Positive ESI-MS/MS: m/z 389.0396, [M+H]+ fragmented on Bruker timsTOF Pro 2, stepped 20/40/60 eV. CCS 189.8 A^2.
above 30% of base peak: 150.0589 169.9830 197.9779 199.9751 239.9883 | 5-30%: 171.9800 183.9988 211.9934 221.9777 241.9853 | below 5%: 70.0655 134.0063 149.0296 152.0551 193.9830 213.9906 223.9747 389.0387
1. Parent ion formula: C15H18ClN2O4S2+
2. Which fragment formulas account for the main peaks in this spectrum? 239.9883 C10H7ClNO2S+; 221.9777 C10H5ClNOS+; 211.9934 C9H7ClNOS+; 197.9779 C8H5ClNOS+; 183.9988 C8H7ClNS+; 169.9830 C7H5ClNS+; 150.0589 C5H12NO2S+; 70.0655 C4H8N+
3. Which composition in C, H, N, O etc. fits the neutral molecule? C15H17ClN2O4S2
4. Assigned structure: CN(C(=O)CC1Sc2ccc(Cl)cc2NC1=O)C1CCS(=O)(=O)C1
